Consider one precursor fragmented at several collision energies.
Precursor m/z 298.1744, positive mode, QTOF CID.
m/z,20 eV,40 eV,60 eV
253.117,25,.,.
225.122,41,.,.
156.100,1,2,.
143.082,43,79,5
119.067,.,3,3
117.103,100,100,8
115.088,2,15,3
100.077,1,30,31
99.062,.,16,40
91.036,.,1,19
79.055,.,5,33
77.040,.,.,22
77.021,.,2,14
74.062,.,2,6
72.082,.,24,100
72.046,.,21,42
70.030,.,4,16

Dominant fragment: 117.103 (C5H13N2O+) at low energy, 72.082 (C4H10N+) at high energy.
Adduct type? [M+H]+. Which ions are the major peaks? 253.117 C10H16F3N2O2+, 225.122 C9H16F3N2O+, 143.082 C6H11N2O2+, 117.103 C5H13N2O+, 115.088 C5H11N2O+, 100.077 C5H10NO+, 99.062 C6H8F+, 91.036 C4H5F2+. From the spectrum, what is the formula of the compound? C12H22F3N3O2. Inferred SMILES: CCC(C)C(NC(=O)NC(C)C(=O)N(C)C)C(F)(F)F.
